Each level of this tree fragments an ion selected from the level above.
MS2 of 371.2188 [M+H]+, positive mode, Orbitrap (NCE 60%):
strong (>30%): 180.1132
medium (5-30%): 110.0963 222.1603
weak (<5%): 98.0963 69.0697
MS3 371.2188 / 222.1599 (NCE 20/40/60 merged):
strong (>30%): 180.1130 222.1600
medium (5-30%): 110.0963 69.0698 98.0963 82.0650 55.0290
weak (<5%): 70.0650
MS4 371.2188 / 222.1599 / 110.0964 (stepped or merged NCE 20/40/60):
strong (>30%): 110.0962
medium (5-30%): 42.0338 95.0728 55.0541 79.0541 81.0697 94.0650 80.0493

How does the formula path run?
C19H27N6O2+, minus C7H7N3O gives C12H20N3O+, minus C5H8N2O gives C7H12N+
- Which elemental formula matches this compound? C19H26N6O2
- Putative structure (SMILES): Cc1cn2nc(OCC3CCN(Cc4nc(C(C)C)no4)CC3)ccc2n1
